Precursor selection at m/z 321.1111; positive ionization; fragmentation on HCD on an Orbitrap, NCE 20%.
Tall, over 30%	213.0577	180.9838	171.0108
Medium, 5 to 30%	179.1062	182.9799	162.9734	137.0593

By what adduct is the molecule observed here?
[M+NH4]+
Chemical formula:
C12H17NO6S
Fragment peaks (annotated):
213.0577 C10H13O3S+; 171.0108 C7H7O3S+
Proposed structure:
Cc1cc(S(=O)(=O)NOCC(=O)O)ccc1OC(C)C
